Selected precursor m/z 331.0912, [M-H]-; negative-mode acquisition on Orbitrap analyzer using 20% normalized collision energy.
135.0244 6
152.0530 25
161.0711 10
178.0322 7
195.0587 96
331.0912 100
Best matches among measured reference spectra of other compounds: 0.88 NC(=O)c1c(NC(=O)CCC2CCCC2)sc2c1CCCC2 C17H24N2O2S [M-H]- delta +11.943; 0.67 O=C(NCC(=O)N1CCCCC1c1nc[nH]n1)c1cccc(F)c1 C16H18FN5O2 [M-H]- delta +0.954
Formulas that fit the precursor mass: C12H20N4O3S2 (+2.4 ppm), C17H17FN2O2S (-3.0 ppm), C17H14F2N2O3 (+3.7 ppm), C18H21O2PS (-4.6 ppm); 39 CHNOPSFCl formulas within 5 ppm
Which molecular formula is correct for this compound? C17H17FN2O2S
Structure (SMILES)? NC(=O)c1c(NC(=O)Cc2ccc(F)cc2)sc2c1CCCC2
